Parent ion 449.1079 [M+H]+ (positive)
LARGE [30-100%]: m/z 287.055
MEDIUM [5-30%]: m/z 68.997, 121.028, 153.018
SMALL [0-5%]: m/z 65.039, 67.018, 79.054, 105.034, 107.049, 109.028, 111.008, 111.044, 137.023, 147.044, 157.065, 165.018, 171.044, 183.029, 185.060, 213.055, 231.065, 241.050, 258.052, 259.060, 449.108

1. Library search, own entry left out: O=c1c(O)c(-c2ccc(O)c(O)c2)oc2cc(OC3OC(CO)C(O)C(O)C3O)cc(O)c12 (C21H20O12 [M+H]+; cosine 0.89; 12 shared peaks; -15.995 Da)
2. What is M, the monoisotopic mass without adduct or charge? 448.1006
3. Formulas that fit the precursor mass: C21H20O11 (+0.1 ppm), C13H21F5O11 (+0.5 ppm), C20H24ClF2O5P (-2.6 ppm); 169 CHNOPSFCl formulas within 5 ppm
4. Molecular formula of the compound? C21H20O11
5. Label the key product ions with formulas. 287.055 C15H11O6+, 153.018 C7H5O4+, 68.997 C3HO2+
6. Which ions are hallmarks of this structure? 153.018 = flavonoid A-ring RDA ion (1,3A+)
7. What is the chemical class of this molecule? Flavonoid glycosides
8. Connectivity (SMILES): O=c1c(O)c(-c2ccc(O)cc2)oc2cc(OC3OC(CO)C(O)C(O)C3O)cc(O)c12
9. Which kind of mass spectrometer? Orbitrap ID-X, MSn scans merged into one pseudo-MS2
10. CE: merged NCE 20/30/40/60
